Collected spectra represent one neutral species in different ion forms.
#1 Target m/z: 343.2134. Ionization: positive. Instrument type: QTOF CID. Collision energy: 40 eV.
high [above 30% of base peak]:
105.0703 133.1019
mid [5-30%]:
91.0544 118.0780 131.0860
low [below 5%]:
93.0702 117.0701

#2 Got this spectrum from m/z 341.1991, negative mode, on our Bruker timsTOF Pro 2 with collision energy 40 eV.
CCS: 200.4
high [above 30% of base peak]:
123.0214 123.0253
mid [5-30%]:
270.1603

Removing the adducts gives 342.2061 from 343.2134 as [M+H]+, 342.2064 from 341.1991 as [M-H]-.
Which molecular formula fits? C19H26N4O2
Can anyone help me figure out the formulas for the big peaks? from the [M-H]- precursor, 123.0214 C5H3N2O2-
Give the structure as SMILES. Cc1n[nH]c(C(=O)N2CCN(Cc3ccc(C(C)C)cc3)CC2)c1O
Which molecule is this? 3-methyl-5-(4-{[4-(propan-2-yl)phenyl]methyl}piperazine-1-carbonyl)-1H-pyrazol-4-ol
